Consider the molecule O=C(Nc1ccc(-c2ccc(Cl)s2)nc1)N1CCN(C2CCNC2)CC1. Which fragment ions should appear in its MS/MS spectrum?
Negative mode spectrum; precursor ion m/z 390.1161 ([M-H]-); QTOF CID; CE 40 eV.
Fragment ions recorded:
(171.002, 5) [C9H3N2S-]
(173.018, 5) [C9H5N2S-]
(198.998, 100) [C10H3N2OS-]
(208.995, 6) [C9H6ClN2S-]
(234.974, 88) [C10H4ClN2OS-]
(347.075, 2) [C16H16ClN4OS-]
(354.139, 22) [C18H20N5OS-]
(390.118, 91) [C18H21ClN5OS-]
Collision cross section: 204.1
